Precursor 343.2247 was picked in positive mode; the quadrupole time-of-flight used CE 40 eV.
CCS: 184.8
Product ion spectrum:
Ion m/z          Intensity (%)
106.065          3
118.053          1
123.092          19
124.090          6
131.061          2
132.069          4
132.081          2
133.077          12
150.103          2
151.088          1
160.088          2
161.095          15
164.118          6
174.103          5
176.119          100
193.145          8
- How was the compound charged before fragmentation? [M+H]+
- Neutral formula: C18H26N6O
- What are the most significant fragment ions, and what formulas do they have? 193.145 C10H17N4+, 176.119 C10H14N3+, 174.103 C10H12N3+, 164.118 C9H14N3+, 133.077 C8H9N2+, 132.069 C8H8N2+, 123.092 C7H11N2+
- List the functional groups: amide; pyrrolidine; pyrazole
- Proposed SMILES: C(C(=O)N1CCCC1c1ccc(N(C)C)nn1)c1c(C)nn(C)c1C
